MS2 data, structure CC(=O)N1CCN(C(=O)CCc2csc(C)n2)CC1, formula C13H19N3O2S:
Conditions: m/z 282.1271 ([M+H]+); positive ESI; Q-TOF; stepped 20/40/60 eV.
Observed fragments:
+++, 30-100%: 112.0221, 126.0377, 154.0327
++, 5-30%: 70.9955, 85.0111, 156.0292, 282.1273
